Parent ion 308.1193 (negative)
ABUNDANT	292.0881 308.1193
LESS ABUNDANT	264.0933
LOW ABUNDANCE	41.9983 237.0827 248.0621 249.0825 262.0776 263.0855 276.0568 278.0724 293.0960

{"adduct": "[M-H]-", "neutral_mass": "309.1277", "formula": "C18H16FN3O", "fragments": "292.0881 C17H11FN3O-, 278.0724 C16H9FN3O-, 264.0933 C16H11FN3-, 41.9983 CNO-", "smiles": "CC(C)(C)c1nc2c3cc[nH]c(=O)c3c3cc(F)ccc3c2[nH]1", "name": "Pyridone 6", "instrument": "Orbitrap ID-X, MSn scans merged into one pseudo-MS2", "collision_energy": "NCE 20/40/60 merged"}
